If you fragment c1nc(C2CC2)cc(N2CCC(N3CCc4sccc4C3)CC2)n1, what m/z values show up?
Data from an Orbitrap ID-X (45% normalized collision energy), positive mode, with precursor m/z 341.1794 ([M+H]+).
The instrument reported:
peak_mz = [70.0649,84.0808,121.0759,148.0868,162.1026,166.0686,178.0684,180.0844,192.0840,202.1340,221.1110,231.1607,341.1795];
height = [103,33,1000,811,255,157,225,56,114,184,146,486,883];
